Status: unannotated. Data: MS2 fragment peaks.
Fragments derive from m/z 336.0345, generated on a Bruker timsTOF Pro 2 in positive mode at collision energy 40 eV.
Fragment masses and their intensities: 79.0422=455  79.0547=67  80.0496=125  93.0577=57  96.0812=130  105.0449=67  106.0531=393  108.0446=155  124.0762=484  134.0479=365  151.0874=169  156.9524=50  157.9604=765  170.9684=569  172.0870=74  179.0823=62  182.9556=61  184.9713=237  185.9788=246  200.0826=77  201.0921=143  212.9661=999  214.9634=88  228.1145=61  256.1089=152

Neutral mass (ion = [M+H]+): 336.0345 - 1.0073 = 335.0272 Da.
Elemental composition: C14H14BrN3O2, +0.8 ppm, RDBE 9.
Breaking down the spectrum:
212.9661 C7H6BrN2O+, loss of C7H9NO
170.9684 C6H6BrN+, loss of C8H9N2O2
157.9604 C5H5BrN+, loss of C9H10N2O2
124.0762 C7H10NO+, loss of C7H5BrN2O
79.0422 C5H5N+, loss of C9H10BrN2O2
Substructures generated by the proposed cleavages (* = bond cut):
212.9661 *C(=O)NCc1ccncc1Br
170.9684 *Cc1ccncc1Br
157.9604 *c1ccncc1Br
124.0762 *c1noc2c1CCCC2
The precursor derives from N-[(3-bromopyridin-4-yl)methyl]-4,5,6,7-tetrahydro-1,2-benzoxazole-3-carboxamide (C14H14BrN3O2), SMILES O=C(NCc1ccncc1Br)c1noc2c1CCCC2.
